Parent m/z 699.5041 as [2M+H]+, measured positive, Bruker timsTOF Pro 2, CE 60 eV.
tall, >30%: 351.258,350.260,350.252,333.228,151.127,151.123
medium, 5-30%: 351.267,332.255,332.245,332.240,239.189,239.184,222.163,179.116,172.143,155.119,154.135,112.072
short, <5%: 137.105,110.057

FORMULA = C18H31N5O2
FRAGMENTS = 333.228 C18H29N4O2+; 172.143 C8H18N3O+; 151.123 C9H15N2+
NAME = N-(2-aminoethyl)-1-[2-(3,5-diethyl-1-methyl-1H-pyrazol-4-yl)acetyl]piperidine-3-carboxamide
SMILES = CCc1nn(C)c(CC)c1CC(=O)N1CCCC(C(=O)NCCN)C1
